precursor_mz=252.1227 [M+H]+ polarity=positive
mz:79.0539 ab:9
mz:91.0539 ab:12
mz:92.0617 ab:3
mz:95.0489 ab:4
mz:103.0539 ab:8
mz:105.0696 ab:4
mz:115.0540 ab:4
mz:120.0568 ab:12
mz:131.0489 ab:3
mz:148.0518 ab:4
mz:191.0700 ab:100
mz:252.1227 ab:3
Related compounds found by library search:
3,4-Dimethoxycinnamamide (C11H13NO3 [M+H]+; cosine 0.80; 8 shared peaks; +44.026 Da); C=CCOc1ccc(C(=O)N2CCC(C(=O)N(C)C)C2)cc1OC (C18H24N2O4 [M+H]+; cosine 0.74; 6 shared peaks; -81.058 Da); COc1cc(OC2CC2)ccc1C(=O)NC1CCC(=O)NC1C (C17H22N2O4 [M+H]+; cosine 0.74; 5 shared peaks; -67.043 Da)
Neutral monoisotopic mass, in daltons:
251.1158
What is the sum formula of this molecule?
C13H17NO4
Which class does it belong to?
Benzoic acids and derivatives
Key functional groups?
amide; phenol; alcohol; methoxy; benzene ring
Elucidated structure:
C=CCc1cc(OC)c(O)c(C(=O)NCCO)c1
Any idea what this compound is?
Alibendol
MS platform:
Orbitrap ID-X
Energy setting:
merged NCE 20/30/60
